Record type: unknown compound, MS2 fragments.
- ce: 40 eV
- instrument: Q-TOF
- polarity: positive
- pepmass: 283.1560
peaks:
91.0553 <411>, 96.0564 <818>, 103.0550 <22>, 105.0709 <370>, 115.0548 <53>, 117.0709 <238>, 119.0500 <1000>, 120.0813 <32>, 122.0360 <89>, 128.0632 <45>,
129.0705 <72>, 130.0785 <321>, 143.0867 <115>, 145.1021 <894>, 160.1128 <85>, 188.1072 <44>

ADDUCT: [M+H]+
FORMULA: C16H18N4O
GROUPS: urea, benzene ring, pyrrolidine, pyrimidine
SMILES: Cc1ccccc1C1CCCN1C(=O)Nc1ccncn1
